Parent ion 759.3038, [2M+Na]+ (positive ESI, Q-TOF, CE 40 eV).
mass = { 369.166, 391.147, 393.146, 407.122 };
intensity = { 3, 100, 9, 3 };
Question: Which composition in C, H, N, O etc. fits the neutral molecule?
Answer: C18H25FN2O3S
